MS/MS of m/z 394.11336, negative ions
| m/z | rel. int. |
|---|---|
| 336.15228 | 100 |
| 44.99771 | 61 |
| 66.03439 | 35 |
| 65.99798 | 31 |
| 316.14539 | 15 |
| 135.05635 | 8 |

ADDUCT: [M+HCOO]-
FORMULA: C18H20FNO3S
GROUPS: sulfone; alcohol; tertiary amine; benzene ring; aryl fluoride
SMILES: CS(=O)(=O)c1ccc(C(O)CN2CCc3ccc(F)cc3C2)cc1
INSTRUMENT: Orbitrap ID-X
COLLISION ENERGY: 60% (normalized)
